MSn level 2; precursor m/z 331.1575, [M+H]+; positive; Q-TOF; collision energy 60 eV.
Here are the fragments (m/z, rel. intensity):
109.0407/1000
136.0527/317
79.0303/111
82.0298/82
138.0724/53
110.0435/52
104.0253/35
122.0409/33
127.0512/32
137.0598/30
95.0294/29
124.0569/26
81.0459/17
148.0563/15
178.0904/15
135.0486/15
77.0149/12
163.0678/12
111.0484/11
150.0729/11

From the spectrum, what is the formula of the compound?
C17H19FN4O2
Which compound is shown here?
2-[4-(3-fluorophenyl)-2-methylpiperazine-1-carbonyl]-6-methoxypyrazine
Q: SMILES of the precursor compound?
COc1cncc(C(=O)N2CCN(c3cccc(F)c3)CC2C)n1
